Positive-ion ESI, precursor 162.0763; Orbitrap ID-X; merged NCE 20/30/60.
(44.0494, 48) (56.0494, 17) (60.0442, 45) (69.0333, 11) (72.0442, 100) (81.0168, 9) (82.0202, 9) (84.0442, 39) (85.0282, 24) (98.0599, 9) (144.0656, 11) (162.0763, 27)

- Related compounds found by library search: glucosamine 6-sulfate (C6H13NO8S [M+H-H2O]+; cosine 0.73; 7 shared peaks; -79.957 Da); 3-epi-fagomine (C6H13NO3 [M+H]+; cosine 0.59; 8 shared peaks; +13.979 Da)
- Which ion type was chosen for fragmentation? [M+H-H2O]+
- Formula: C6H13NO5
- What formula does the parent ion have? C6H12NO4+
- Label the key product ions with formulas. 144.0656 C6H10NO3+, 85.0282 C4H5O2+, 84.0442 C4H6NO+, 72.0442 C3H6NO+, 69.0333 C4H5O+, 60.0442 C2H6NO+, 56.0494 C3H6N+, 44.0494 C2H6N+
- Natural-product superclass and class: Carbohydrates / Aminosugars and aminoglycosides / Aminosugars
- Substructures: aldehyde; alcohol; primary amine
- Can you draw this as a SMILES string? OC(CO)C(O)C(O)C(N)C=O
- Known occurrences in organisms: Escherichia coli
